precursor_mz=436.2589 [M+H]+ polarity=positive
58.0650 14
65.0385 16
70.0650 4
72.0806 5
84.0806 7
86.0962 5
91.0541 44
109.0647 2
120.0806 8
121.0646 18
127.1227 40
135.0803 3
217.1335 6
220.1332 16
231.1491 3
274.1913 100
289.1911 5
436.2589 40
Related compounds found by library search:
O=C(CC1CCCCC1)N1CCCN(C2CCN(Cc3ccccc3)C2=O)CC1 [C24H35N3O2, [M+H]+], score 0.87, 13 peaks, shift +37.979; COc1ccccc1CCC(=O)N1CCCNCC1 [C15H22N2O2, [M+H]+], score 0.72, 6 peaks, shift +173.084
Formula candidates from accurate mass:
C26H33N3O3 (-1.3 ppm), C16H34ClF4N7 (+3.7 ppm), C20H38ClN3O5 (+3.7 ppm); 33 CHNOPSFCl formulas within 5 ppm
Give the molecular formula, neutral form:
C26H33N3O3
Determine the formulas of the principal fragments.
274.1913 C16H24N3O+; 220.1332 C13H18NO2+; 127.1227 C7H15N2+; 121.0646 C8H9O+; 120.0806 C8H10N+; 91.0541 C7H7+; 65.0385 C5H5+; 58.0650 C3H8N+
Mass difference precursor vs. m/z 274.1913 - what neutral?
C10H10O2
Do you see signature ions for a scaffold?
91.0541 = benzyl/tropylium
Q: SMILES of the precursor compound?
COc1ccccc1CCC(=O)N1CCCN(C2CCN(Cc3ccccc3)C2=O)CC1
So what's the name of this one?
1-BENZYL-3-{4-[3-(2-METHOXYPHENYL)PROPANOYL]-1,4-DIAZEPAN-1-YL}PYRROLIDIN-2-ONE
Instrument:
Orbitrap ID-X, MSn scans merged into one pseudo-MS2
Collision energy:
merged NCE 20/30/40/60
